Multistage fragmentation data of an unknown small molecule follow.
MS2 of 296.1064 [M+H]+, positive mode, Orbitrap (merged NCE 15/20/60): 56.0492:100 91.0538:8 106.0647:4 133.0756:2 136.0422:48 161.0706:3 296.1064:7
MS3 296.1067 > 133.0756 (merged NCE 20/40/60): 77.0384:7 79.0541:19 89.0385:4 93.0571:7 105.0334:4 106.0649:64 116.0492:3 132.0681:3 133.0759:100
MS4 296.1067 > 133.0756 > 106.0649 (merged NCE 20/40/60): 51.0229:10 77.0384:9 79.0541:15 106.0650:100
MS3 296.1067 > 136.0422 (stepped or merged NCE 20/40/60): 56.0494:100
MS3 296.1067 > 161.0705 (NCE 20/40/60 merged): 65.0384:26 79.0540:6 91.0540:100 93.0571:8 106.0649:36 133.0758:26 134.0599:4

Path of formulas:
C13H18N3O3S+ -(C5H9NO3S)-> C8H9N2+ -(CHN)-> C7H8N+
C13H18N3O3S+ -(C9H8N2O)-> C4H10NO2S+
C13H18N3O3S+ -(C4H9NO2S)-> C9H9N2O+
{"formula": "C13H17N3O3S", "smiles": "CS(=O)(=O)CCC(N)c1nc(Cc2ccccc2)no1"}
